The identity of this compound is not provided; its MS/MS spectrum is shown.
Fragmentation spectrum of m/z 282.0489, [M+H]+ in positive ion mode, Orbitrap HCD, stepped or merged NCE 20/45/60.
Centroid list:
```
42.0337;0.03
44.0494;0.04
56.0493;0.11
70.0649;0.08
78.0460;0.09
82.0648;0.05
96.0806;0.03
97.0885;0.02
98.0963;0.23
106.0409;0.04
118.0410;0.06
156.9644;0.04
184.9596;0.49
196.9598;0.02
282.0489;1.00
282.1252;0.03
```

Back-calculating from [M+H]+, 282.0489 - 1.0073 yields a neutral mass of 281.0416 Da.
Allowing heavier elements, C13H16BrNO fits at +0.3 ppm (RDBE 6).
Going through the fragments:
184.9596 C7H6BrO+, loss of C6H11N
118.0410 C8H6O+, loss of C5H11BrN
106.0409 C7H6O+, loss of C6H11BrN
98.0963 C6H12N+, loss of C7H5BrO
82.0648 C5H8N+, loss of C8H9BrO
78.0460 C6H6+, loss of C7H11BrNO
70.0649 C4H8N+, loss of C9H9BrO
56.0493 C3H6N+, loss of C10H11BrO
44.0494 C2H6N+, loss of C11H11BrO
The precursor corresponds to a C13H16BrNO species with structure Brc1ccc2c(c1)CCC1(CCNCC1)O2.
